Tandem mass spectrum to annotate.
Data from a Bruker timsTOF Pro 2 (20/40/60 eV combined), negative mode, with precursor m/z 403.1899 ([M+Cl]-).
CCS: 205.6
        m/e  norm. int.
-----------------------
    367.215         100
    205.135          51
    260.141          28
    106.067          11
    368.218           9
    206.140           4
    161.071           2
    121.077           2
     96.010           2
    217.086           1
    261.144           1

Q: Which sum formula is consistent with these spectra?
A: C21H28N4O2
Q: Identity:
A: N-(2-methylphenyl)-2-[N-propyl-2-(4,5,6,7-tetrahydro-1H-1,3-benzodiazol-1-yl)acetamido]acetamide
Q: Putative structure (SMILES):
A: CCCN(CC(=O)Nc1ccccc1C)C(=O)Cn1cnc2c1CCCC2
